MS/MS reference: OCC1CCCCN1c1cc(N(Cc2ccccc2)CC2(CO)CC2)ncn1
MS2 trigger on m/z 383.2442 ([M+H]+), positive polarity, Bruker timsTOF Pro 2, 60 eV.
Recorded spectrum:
65.039 3 C5H5+
91.055 100 C7H7+
149.083 4
164.119 4 C9H14N3+
177.113 7 C9H13N4+
189.114 3 C10H13N4+
201.113 3 C11H13N4+
203.130 6 C11H15N4+
213.114 3 C12H13N4+
215.130 17 C12H15N4+
221.139 3 C11H17N4O+
243.161 9 C14H19N4+
253.145 5 C15H17N4+
261.171 4 C14H21N4O+
281.176 8 C17H21N4+
299.186 8 C17H23N4O+
CCS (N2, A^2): 195.7
